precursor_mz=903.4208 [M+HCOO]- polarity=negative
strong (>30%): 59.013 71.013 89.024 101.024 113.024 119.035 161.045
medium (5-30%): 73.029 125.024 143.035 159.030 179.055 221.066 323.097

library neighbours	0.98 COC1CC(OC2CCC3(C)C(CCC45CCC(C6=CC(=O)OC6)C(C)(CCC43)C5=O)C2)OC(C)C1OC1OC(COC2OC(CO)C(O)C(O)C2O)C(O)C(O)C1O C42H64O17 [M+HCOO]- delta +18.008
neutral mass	858.4249
formula	C42H66O18
diagnostic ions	113.024 = hexuronic-acid or hexose ring fragment; 59.013 = acetate or sugar cross-ring ion
rdbe	10
class	Lipids and lipid-like molecules > Steroids and steroid derivatives > Steroid lactones
groups	lactone; alcohol; methoxy; glycoside; steroid-type tetracycle
name	Thevetin B
smiles	COC1C(O)C(OC2CCC3(C)C(CCC4C3CCC3(C)C(C5=CC(=O)OC5)CCC43O)C2)OC(C)C1OC1OC(COC2OC(CO)C(O)C(O)C2O)C(O)C(O)C1O
main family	Apocynaceae
instrument	Orbitrap ID-X
collision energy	NCE 30%
